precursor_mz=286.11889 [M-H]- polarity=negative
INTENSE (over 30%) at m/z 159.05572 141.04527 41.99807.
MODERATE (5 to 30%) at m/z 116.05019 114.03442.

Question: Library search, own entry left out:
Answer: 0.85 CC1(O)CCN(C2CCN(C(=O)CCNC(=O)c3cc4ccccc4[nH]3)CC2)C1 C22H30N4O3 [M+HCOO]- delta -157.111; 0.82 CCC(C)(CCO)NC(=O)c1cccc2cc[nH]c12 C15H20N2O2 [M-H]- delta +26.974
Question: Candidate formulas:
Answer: C10H18ClN7O (+0.1 ppm), C12H21ClF3NO (-0.7 ppm), C15H17N3O3 (-2.9 ppm); 12 CHNOPSFCl formulas within 5 ppm
Question: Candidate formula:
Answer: C15H17N3O3
Question: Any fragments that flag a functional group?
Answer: 41.99807 = cyanate
Question: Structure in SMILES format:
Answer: NC(=O)C1(O)CCN(C(=O)c2cccc3cc[nH]c23)CC1
Question: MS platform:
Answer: Orbitrap ID-X
Question: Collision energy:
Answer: 60% (normalized)
